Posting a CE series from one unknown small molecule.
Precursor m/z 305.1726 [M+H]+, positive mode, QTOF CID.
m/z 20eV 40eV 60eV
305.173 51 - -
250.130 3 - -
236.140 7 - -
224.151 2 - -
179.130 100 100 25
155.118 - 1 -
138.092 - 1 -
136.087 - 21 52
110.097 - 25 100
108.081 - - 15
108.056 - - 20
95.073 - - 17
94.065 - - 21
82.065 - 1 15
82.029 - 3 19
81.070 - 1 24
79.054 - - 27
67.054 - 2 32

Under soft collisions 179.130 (C9H15N4+) leads; under hard collisions 110.097 (C7H12N+) leads.
Formula	C14H20N6O2
Smiles	Cc1cc(NC(=O)CN2CCCC(Cn3cncn3)C2)on1
